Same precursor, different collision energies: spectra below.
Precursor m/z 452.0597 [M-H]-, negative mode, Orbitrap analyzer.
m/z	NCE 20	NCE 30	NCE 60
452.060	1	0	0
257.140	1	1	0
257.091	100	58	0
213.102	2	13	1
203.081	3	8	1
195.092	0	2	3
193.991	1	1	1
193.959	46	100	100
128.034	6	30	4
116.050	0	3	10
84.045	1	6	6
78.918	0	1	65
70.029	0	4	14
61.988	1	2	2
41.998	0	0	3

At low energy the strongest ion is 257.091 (C14H13N2O3-), but at high energy 193.959 (C8H5BrN-) outgrows it.
Fragments	257.091 C14H13N2O3-, 213.102 C13H13N2O-, 193.959 C8H5BrN-, 128.034 C5H6NO3-, 116.050 C8H6N-, 78.918 Br-, 70.029 C3H4NO-
Formula	C22H20BrN3O3
Class	Carboxylic acids and derivatives
Smiles	O=C(CCn1ccc2ccc(Br)cc21)NC(Cc1c[nH]c2ccccc12)C(=O)O
